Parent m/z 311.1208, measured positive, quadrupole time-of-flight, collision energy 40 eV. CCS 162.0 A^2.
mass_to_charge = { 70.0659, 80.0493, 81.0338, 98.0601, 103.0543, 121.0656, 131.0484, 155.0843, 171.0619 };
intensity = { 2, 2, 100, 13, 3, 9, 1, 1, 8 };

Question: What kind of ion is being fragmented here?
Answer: [M+H]+
Question: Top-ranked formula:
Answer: C15H16F2N2O3
Question: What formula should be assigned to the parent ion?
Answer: C15H17F2N2O3+
Question: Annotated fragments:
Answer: 171.0619 C9H9F2O+, 98.0601 C5H8NO+, 81.0338 C5H5O+
Question: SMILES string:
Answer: O=C(NCCc1ccc(OC(F)F)cc1)NCc1ccco1
